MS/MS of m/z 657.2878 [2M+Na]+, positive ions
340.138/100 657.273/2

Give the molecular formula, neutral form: C15H19N5O3
Note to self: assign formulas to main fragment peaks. 340.138 C15H19N5NaO3+
Instrument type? Bruker timsTOF Pro 2
Which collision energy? 20 eV
Collision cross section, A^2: 248.9
